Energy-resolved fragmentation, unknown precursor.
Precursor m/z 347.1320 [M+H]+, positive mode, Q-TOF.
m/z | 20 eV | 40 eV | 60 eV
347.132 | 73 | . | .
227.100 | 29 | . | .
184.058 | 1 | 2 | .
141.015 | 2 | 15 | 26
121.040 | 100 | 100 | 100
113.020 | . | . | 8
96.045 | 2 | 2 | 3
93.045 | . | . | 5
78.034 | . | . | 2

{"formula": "C17H16F2N4O2", "smiles": "O=C(Nc1ccncc1)N1CCN(C(=O)c2ccc(F)cc2F)CC1"}
